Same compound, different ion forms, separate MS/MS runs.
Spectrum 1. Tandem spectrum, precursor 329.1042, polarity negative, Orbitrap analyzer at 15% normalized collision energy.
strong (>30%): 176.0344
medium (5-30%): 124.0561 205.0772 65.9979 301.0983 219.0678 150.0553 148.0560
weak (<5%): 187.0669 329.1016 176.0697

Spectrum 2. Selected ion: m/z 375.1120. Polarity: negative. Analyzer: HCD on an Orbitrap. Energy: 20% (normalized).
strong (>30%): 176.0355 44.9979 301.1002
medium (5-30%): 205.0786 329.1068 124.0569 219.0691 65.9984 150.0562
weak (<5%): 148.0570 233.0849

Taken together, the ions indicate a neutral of 330.1115 from 329.1042 as [M-H]-, 330.1138 from 375.1120 as [M+HCOO]-.
{"formula": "C16H15FN4O3", "fragments": "from the [M+HCOO]- precursor, 329.1068 C16H14FN4O3-; 219.0691 C10H8FN4O-; 124.0569 C7H7FN-", "smiles": "Cc1c(F)cccc1NC(=O)c1cn(CC(O)c2ccco2)nn1"}
